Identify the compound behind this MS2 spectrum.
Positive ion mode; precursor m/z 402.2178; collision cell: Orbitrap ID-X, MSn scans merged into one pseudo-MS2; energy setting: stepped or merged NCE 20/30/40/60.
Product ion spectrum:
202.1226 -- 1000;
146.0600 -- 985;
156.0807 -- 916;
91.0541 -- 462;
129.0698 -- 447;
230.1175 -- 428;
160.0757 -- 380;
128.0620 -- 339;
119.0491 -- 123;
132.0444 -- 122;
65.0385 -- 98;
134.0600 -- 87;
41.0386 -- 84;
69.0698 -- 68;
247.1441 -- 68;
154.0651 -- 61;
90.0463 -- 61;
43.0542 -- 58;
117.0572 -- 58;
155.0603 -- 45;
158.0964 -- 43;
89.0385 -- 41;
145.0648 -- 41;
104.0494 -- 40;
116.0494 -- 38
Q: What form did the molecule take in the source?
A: [M+H]+
Q: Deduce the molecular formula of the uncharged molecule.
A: C25H27N3O2
Q: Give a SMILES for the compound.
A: CC(C)CC(C(=O)N1CCc2[nH]c3ccccc3c2C1)N1Cc2ccccc2C1=O
